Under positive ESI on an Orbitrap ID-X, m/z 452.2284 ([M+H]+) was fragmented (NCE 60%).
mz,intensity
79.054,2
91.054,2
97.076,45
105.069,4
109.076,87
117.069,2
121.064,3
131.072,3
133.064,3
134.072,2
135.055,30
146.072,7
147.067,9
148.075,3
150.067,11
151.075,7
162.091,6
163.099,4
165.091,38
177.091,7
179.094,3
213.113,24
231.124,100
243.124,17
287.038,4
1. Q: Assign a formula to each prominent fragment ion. 243.124 C13H15N4O+, 231.124 C12H15N4O+, 213.113 C12H13N4+, 177.091 C11H13O2+, 165.091 C10H13O2+, 135.055 C7H7N2O+, 109.076 C6H9N2+, 97.076 C5H9N2+
2. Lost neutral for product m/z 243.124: C11H15NO3
3. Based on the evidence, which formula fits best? C24H29N5O4
4. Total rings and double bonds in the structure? 13
5. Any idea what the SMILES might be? COc1ccc(CCNC(=O)Cn2c(-n3nc(C)cc3C)nc3c(c2=O)CCC3)cc1OC
